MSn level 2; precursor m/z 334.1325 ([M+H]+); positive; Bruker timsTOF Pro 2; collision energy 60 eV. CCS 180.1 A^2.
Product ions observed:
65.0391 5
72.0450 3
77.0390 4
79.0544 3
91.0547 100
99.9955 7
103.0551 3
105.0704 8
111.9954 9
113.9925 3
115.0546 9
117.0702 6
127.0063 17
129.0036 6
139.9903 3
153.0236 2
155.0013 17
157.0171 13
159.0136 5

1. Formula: C17H20ClN3O2
2. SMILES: CN(C)C(=O)c1cnc(NC(CO)Cc2ccccc2)c(Cl)c1
